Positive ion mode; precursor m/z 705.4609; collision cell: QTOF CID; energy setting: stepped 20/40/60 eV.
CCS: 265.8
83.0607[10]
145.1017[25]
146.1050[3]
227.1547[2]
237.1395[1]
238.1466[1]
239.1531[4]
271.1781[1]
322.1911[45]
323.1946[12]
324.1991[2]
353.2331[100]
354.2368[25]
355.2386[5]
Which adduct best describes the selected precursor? [2M+H]+. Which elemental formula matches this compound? C21H28N4O. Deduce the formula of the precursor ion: C42H57N8O2+. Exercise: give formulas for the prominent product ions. 353.2331 C21H29N4O+, 322.1911 C20H24N3O+, 145.1017 C11H13+. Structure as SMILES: CN1C(=O)CCC(NCc2ccc3c(c2)CCCC3)C1c1nccn1C.
